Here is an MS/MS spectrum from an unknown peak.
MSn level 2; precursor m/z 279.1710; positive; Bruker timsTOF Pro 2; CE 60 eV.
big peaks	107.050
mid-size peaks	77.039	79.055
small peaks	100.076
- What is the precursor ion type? [M+H]+
- Which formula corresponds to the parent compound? C15H22N2O3
- Any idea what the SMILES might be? O=C(Cc1cccc(O)c1)NCCCN1CCOCC1
